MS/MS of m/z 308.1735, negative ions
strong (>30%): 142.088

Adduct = [M-H]-
Formula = C14H23N5O3
Fragments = 142.088 C7H12NO2-
Smiles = CCc1nncn1CCNC(=O)N1CCC(C)(C(=O)O)CC1
Instrument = Bruker timsTOF Pro 2
Collision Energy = 60 eV
Ccs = 172.0
